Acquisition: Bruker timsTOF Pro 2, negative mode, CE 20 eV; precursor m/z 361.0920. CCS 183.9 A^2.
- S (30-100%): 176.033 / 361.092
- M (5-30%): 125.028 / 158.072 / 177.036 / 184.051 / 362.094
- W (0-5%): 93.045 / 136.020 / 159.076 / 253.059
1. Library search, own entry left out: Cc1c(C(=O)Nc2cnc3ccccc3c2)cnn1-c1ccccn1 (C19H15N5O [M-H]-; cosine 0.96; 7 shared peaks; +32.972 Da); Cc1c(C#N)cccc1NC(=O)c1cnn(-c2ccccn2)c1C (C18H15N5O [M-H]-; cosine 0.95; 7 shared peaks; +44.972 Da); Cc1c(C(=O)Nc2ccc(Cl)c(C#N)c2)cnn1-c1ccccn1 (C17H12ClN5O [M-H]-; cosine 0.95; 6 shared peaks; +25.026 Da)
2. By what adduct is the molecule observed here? [M-H]-
3. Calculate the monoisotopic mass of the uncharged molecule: 362.0991
4. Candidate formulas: C17H13F3N4O2 (+0.6 ppm), C13H15N8O3P (-3.3 ppm), C13H20FN4O3PS (+4.1 ppm), C13H28Cl2N2OS2 (-7.6 ppm), C13H20Cl2N6O2 (-8.8 ppm); 119 CHNOPSFCl formulas within 10 ppm
5. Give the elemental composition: C17H13F3N4O2
6. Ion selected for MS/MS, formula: C17H12F3N4O2-
7. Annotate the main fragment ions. 184.051 C10H6N3O-, 176.033 C7H5F3NO-, 158.072 C9H8N3-
8. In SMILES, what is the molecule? c1c(NC(=O)c2cnn(-c3ccccn3)c2C)ccc(OC(F)F)c1F
